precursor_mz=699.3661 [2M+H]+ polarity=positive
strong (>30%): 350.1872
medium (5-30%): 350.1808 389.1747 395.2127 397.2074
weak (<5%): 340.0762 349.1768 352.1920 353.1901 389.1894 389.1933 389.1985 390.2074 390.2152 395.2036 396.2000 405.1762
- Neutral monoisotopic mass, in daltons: 349.1790
- What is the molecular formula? C21H23N3O2
- Top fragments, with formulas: 350.1872 C21H24N3O2+
- MS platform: Bruker timsTOF Pro 2
- Collision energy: 20 eV
- Collision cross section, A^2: 258.4
